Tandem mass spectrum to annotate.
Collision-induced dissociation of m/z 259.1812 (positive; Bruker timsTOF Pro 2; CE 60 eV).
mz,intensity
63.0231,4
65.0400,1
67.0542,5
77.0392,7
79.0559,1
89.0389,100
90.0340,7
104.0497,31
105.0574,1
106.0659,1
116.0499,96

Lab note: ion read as [M+H]+, so M = 259.1812 - 1.0073 = 258.1739 Da.
We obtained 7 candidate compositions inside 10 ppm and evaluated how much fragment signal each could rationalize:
C13H23FN2O2 -1.7 ppm, 6%
C16H22N2O +2.8 ppm, 100%
C14H27O2P -3.7 ppm, 3%
C6H20F2N8O +4.3 ppm, 4%
C9H19FN8 +8.7 ppm, 8%
C16H22N2O accounts for the largest share of fragment intensity and is selected (+2.8 ppm, RDBE 7).
Candidate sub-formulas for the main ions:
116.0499 C8H6N+, loss of C8H17NO
104.0497 C7H6N+, loss of C9H17NO
89.0389 C7H5+, loss of C9H18N2O
77.0392 C6H5+, loss of C10H18N2O; phenyl
67.0542 C5H7+, loss of C11H16N2O
Fragments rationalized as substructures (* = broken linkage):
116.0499 *Cc1ccc(C#N)cc1
104.0497 *c1ccc(C#N)cc1
89.0389 *Cc1ccc(*)cc1
77.0392 *c1ccc(*)cc1
The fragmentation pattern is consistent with CC(C)N(Cc1ccc(C#N)cc1)C1CCOCC1, formula C16H22N2O.
